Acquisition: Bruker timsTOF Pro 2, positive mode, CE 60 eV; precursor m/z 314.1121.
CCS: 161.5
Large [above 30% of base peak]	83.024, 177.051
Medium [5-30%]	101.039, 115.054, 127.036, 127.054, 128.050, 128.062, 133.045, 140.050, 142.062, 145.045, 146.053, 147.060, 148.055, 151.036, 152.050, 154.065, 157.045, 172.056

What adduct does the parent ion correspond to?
[M+H]+
Anyone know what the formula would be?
C14H14F3N3O2
Resolved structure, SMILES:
Cc1nnc(N2CC(O)CC2c2ccccc2C(F)(F)F)o1
What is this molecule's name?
1-(5-methyl-1,3,4-oxadiazol-2-yl)-5-[2-(trifluoromethyl)phenyl]pyrrolidin-3-ol
